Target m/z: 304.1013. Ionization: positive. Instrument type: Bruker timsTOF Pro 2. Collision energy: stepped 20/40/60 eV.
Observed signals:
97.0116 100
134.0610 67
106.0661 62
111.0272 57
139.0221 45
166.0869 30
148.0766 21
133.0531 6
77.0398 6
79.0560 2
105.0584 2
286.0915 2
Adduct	[M+H]+
Neutral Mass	303.0929
Candidate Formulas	C16H15ClFN3 (+0.6 ppm), C11H20F3NOS2 (+0.6 ppm), C16H17NO3S (+3.7 ppm), C8H13F4N5O3 (-4.7 ppm), C9H20ClFN3O3P (+8.4 ppm); 43 CHNOPSFCl formulas within 10 ppm
Formula	C16H17NO3S
Smiles	COC(=O)Cc1ccccc1NC(=O)CCc1ccsc1
